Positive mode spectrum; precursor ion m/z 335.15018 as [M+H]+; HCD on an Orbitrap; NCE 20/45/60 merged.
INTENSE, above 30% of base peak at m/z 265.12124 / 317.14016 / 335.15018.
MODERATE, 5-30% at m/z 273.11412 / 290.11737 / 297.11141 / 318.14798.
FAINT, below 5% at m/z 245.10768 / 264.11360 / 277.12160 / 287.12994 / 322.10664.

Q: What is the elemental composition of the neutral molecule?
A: C19H18N4O2
Q: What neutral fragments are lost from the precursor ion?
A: H2O (water) to 317.14016
Q: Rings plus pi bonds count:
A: 13
Q: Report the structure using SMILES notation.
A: OCCn1cc(-c2ccc3c(c2)CCC3=NO)c(-c2ccncc2)n1
